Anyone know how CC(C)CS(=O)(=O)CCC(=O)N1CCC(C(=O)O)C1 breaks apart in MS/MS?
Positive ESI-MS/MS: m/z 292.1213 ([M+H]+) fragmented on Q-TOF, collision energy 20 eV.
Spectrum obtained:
abundant, above 30% of base peak at m/z 116.0712 [C5H10NO2+], 170.0819 [C8H12NO3+], 292.1220 [C12H22NO5S+].
less abundant, 5-30% at m/z 87.0274 [C4H7S+], 98.0606 [C5H8NO+], 105.0375 [C4H9OS+], 152.0711 [C8H10NO2+], 177.0588 [C7H13O3S+], 274.1121 [C12H20NO4S+].
low abundance, below 5% at m/z 110.0610 [C6H8NO+].
CCS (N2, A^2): 167.2
